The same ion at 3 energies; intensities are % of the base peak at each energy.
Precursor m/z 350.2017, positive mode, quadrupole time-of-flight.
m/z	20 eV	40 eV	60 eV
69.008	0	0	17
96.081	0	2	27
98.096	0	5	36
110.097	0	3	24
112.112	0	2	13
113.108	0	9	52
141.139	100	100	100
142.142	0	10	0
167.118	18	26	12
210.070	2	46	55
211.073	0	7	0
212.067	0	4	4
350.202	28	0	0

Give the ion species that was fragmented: [M+H]+. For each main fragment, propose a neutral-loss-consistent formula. 210.070 C9H12N3OS+, 167.118 C9H15N2O+, 141.139 C8H17N2+, 113.108 C6H13N2+, 112.112 C7H14N+, 110.097 C7H12N+, 98.096 C6H12N+, 96.081 C6H10N+. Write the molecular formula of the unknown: C17H27N5OS. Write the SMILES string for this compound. CN1C2CCC1CN(C(=O)Nc1nnc(CC3CCCC3)s1)CC2.
